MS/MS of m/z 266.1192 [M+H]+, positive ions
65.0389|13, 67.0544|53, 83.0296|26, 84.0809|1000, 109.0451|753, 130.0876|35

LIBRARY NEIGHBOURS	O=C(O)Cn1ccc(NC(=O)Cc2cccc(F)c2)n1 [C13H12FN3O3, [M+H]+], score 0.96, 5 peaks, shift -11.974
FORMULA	C14H16FNO3
PRECURSOR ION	C14H17FNO3+
DIAGNOSTIC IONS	109.0451 = fluorobenzyl
GROUPS	carboxylic acid, amide, benzene ring, aryl fluoride
SMILES	N(C(=O)Cc1cccc(F)c1)C1(C(=O)O)CCCC1
INSTRUMENT	Bruker timsTOF Pro 2
COLLISION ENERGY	40 eV
CCS	154.5
